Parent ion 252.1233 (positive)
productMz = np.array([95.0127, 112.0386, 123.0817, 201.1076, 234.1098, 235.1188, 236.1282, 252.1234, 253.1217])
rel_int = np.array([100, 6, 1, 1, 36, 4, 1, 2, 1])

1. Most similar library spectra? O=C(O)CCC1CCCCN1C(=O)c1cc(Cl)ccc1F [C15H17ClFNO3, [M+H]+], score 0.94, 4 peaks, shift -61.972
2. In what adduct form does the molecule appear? [M+H]+
3. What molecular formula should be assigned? C13H17NO4
4. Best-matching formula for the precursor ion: C13H18NO4+
5. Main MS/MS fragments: 234.1098 C13H16NO3+; 112.0386 C5H6NO2+; 95.0127 C5H3O2+
6. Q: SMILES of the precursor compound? N(C(=O)c1ccco1)C1CCCCC1CC(=O)O
7. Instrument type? Bruker timsTOF Pro 2
8. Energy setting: 20 eV
9. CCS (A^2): 153.8
